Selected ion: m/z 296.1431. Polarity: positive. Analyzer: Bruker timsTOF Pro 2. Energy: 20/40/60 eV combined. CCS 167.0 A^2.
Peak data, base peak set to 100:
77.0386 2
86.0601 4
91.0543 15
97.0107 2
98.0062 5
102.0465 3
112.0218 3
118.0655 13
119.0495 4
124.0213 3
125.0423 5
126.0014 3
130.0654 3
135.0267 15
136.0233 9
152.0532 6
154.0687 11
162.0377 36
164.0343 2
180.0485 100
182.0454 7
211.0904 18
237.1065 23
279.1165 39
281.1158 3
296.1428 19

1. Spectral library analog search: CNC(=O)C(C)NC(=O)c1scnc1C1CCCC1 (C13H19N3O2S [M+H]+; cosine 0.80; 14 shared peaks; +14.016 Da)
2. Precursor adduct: [M+H]+
3. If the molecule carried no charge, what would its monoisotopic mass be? 295.1354
4. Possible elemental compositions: C12H15F2N7 (+0.4 ppm), C22H17N (-0.9 ppm), C14H21N3O2S (+1.3 ppm), C13H26ClNO2S (-4.9 ppm), C11H19F2N3O4 (+5.0 ppm); 23 CHNOPSFCl formulas within 10 ppm
5. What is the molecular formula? C14H21N3O2S
6. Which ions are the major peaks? 279.1165 C14H19N2O2S+, 237.1065 C12H17N2OS+, 211.0904 C10H15N2OS+, 180.0485 C9H10NOS+, 162.0377 C9H8NS+, 154.0687 C8H12NS+, 136.0233 C7H6NS+, 135.0267 C8H7S+
7. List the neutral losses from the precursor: H3N (ammonia) to 279.1165
8. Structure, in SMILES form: O=C(c1scnc1C1CCCC1)N(C)C(C)CC(N)=O
